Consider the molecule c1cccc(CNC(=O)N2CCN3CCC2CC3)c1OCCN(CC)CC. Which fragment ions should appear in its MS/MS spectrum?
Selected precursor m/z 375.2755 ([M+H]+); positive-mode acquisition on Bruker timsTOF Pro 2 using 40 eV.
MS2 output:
strong (>30%): 100.113 [C6H14N+]
medium (5-30%): 153.103 [C8H13N2O+] 206.154 [C13H20NO+] 249.161 [C14H21N2O2+]
weak (<5%): 72.081 [C4H10N+] 99.105 [C6H13N+] 127.124 [C7H15N2+] 135.081 [C9H11O+]
